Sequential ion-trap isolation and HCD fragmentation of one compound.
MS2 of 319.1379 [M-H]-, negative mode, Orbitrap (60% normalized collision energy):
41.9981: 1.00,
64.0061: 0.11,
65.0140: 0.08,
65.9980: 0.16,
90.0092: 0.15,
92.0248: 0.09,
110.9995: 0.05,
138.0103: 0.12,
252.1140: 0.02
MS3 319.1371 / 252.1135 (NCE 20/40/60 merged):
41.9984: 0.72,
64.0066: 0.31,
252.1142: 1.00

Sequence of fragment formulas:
C16H17F2N4O-, minus CH3F2N gives C15H14N3O-
What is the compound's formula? C16H18F2N4O
Can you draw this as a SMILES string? Cc1ccccc1CC1CN(C(=O)Nc2cnn(C(F)F)c2)C1
